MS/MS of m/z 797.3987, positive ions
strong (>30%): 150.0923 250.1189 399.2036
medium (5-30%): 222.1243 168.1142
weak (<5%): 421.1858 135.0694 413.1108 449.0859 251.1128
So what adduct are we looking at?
[2M+H]+
What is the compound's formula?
C21H26N4O4
Which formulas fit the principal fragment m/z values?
250.1189 C12H16N3O3+; 222.1243 C11H16N3O2+; 150.0923 C9H12NO+
Q: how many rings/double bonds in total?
11
Compound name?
1-(2-methoxy-5-methylphenyl)-5-oxo-N-{1-[(oxolan-2-yl)methyl]-1H-pyrazol-4-yl}pyrrolidine-3-carboxamide
Annotation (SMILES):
COc1ccc(C)cc1N1CC(C(=O)Nc2cnn(CC3CCCO3)c2)CC1=O
Instrument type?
Bruker timsTOF Pro 2
Energy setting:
60 eV
CCS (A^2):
277.2
